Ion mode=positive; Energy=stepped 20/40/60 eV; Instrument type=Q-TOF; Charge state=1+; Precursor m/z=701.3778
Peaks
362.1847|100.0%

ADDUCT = [2M+Na]+
FORMULA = C20H25N3O2
FRAGMENTS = 362.1847 C20H25N3NaO2+
